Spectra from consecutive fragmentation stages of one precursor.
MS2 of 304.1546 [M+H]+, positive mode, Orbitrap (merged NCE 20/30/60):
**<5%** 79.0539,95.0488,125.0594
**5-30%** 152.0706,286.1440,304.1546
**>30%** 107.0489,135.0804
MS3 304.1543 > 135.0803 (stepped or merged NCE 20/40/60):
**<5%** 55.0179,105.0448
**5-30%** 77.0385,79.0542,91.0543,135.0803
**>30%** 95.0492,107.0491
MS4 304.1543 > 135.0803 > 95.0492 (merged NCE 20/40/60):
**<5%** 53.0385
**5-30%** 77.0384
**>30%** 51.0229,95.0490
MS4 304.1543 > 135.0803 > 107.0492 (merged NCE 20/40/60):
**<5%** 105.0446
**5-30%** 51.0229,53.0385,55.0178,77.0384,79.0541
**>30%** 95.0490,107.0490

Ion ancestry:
C17H22NO4+ -(C8H11NO3)-> C9H11O+ -(C3H4)-> C6H7O+
C17H22NO4+ -(C8H11NO3)-> C9H11O+ -(C2H4)-> C7H7O+
- Provide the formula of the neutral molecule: C17H21NO4
- What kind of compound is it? Phenethylamines
- Structure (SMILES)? CC(Cc1ccc(O)cc1)NCC(O)c1cc(O)cc(O)c1
- Library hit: fenoterol
